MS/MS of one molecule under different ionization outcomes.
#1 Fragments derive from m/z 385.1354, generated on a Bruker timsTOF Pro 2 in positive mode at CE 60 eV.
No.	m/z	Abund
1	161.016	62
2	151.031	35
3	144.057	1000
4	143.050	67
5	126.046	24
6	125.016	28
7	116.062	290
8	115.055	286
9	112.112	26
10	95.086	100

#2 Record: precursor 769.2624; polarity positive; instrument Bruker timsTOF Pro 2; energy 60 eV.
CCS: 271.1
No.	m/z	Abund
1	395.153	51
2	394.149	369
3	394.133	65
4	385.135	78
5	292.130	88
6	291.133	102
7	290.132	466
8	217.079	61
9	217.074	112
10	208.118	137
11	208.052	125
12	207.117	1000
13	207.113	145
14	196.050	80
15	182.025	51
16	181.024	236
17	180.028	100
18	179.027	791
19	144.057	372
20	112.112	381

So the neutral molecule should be 384.1281 from 385.1354 as [M+H]+, 384.1276 from 769.2624 as [2M+H]+.
FORMULA	C18H25ClN2O3S
FRAGMENTS	from the [M+H]+ precursor, 161.016 C10H6Cl+, 143.050 C10H7O+, 116.062 C9H8+, 115.055 C9H7+, 95.086 C7H11+
SMILES	CS(=O)(=O)NC1CCCCC1CNC(=O)C1CC1c1ccc(Cl)cc1
